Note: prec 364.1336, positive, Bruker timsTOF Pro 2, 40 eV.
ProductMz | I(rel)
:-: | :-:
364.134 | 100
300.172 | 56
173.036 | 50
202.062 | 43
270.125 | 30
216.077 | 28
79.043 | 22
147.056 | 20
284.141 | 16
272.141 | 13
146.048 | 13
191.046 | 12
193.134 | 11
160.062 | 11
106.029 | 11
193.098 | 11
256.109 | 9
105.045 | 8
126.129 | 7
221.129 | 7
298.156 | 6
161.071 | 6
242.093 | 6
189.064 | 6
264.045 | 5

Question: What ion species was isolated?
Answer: [M+H]+
Question: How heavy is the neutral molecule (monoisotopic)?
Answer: 363.1253
Question: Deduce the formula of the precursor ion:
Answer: C17H22N3O4S+
Question: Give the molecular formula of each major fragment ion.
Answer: 300.172 C17H22N3O2+, 270.125 C15H16N3O2+, 216.077 C11H10N3O2+, 202.062 C10H8N3O2+, 173.036 C9H5N2O2+
Question: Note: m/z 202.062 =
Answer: C10H8N3O2+
Question: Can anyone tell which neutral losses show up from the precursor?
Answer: O2S (sulfur dioxide) to 300.172
Question: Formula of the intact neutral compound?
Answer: C17H21N3O4S
Question: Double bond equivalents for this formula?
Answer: 9
Question: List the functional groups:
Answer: amide, pyridine
Question: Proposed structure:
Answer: CCC1(CC)CN(C(=O)c2coc(-c3cccnc3)n2)CCS1(=O)=O
